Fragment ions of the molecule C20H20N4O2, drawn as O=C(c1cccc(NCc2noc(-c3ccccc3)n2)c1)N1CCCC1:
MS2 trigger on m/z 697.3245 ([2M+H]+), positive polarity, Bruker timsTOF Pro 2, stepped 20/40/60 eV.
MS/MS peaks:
349.1664 1000 "C20H21N4O2+"
278.0931 171 "C16H12N3O2+"
250.0982 39 "C15H12N3O+"
203.1188 521 "C12H15N2O+"
CCS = 252.1
